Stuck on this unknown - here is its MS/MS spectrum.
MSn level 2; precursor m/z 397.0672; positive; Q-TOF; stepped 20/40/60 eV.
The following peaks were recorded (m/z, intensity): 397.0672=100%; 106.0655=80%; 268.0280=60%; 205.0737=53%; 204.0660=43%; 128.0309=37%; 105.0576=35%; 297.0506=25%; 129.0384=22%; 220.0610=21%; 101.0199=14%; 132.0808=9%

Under [M+H]+, neutral M equals 397.0672 - 1.0073 = 396.0599 Da.
Accurate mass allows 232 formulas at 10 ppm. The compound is C17H14F2N2O5S (+2.0 ppm, 11 rings plus double bonds).
Diagnostic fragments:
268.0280 C11H10NO5S+, loss of C6H5F2N
204.0660 C11H10NO3+, loss of C6H5F2NO2S
132.0808 C9H10N+, loss of C8H5F2NO5S
128.0309 C6H4F2N+, loss of C11H11NO5S
106.0655 C7H8N+, loss of C10H7F2NO5S
105.0576 C7H7N+, loss of C10H8F2NO5S
Parts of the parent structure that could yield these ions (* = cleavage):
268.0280 *S(=O)(=O)c1ccc(N2CC(C(=O)O)CC2=O)cc1
204.0660 *c1ccc(N2CC(C(=O)O)CC2=O)cc1
128.0309 *Nc1ccc(F)cc1F
The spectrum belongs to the C17H14F2N2O5S compound O=C(O)C1CC(=O)N(c2ccc(S(=O)(=O)Nc3ccc(F)cc3F)cc2)C1.
